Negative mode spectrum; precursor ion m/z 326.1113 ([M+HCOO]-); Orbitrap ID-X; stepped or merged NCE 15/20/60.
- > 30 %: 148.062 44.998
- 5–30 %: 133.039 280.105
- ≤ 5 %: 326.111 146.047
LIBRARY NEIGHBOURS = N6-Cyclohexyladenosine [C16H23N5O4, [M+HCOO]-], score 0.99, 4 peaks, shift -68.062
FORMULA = C11H15N5O4
CLASS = Nucleosides, nucleotides, and analogues / Purine nucleosides
SMILES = CNc1ncnc2c1ncn2C1OC(CO)C(O)C1O
NAME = N6-Methyladenosine
